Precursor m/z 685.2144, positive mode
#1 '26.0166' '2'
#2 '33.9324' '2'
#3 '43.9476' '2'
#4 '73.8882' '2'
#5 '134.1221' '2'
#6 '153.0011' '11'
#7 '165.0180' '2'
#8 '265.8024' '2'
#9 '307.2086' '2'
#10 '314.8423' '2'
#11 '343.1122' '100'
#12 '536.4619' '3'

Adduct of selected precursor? [2M+H]+. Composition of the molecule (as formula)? C18H18N2O3S. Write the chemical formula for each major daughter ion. 153.0011 C7H5O2S+. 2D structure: Cc1ccc(S(N)(=O)=O)c(C(=O)NC2C3Cc4ccccc4C32)c1. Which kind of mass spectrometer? Bruker timsTOF Pro 2. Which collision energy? 20 eV. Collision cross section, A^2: 291.0.
